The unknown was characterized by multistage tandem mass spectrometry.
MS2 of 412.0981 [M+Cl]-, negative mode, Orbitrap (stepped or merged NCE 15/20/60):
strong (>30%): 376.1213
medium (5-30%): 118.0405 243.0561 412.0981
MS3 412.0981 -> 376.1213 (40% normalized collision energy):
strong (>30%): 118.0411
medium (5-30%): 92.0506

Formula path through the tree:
C20H16ClFN5O2- -(ClH)-> C20H15FN5O2-
formula: C20H16FN5O2
name: 2-(1H-1,2,3-benzotriazol-1-yl)-N-{[3-fluoro-4-(pyridin-3-yloxy)phenyl]methyl}acetamide
smiles: O=C(Cn1nnc2ccccc21)NCc1ccc(Oc2cccnc2)c(F)c1
